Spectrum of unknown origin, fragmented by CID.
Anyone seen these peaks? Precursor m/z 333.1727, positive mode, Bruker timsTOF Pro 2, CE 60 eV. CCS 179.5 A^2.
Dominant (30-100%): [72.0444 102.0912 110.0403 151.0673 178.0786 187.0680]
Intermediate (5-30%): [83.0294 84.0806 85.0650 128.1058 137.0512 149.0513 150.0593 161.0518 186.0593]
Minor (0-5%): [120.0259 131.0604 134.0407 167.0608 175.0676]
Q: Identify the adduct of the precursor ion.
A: [M+H]+
Q: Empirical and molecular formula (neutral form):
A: C17H21FN4O2
Q: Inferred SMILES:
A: CC(C)(C)C(=O)NCCC(=O)Nc1cc(F)ccc1-n1cccn1
